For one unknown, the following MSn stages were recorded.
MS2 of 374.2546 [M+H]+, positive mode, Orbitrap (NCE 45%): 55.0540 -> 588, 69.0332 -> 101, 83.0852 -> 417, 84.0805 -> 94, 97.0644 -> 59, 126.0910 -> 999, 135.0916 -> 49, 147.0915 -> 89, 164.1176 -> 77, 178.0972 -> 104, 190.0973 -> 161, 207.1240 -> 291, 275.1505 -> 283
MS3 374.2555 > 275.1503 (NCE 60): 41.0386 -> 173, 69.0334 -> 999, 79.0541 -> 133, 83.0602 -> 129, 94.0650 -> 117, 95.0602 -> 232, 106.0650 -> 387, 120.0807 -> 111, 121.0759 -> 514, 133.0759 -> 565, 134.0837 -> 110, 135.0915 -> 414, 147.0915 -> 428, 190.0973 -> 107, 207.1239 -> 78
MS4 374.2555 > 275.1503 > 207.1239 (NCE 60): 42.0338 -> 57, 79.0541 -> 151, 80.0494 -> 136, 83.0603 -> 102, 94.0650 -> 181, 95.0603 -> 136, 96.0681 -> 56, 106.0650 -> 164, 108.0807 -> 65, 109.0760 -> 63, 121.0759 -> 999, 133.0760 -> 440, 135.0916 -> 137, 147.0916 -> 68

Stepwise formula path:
C20H32N5O2+ -(C6H13N)-> C14H19N4O2+ -(C4H4O)-> C10H15N4O+
- Deduce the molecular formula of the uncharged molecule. C20H31N5O2
- SMILES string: CC1CCN(C(=O)N2CC(CNC(=O)C3CC3)C(c3cncn3C)C2)CC1
